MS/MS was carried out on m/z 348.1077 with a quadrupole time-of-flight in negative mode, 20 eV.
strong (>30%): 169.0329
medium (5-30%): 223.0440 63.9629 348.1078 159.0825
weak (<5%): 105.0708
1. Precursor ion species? [M-H]-
2. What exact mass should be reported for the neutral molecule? 349.1148
3. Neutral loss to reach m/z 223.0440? C7H8FN
4. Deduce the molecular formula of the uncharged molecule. C18H20FNO3S
5. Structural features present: amide, benzene ring, aryl fluoride
6. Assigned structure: Cc1cccc(CS(=O)(=O)CCC(=O)Nc2cc(C)ccc2F)c1
7. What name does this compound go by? N-(2-fluoro-5-methylphenyl)-3-[(3-methylphenyl)methanesulfonyl]propanamide
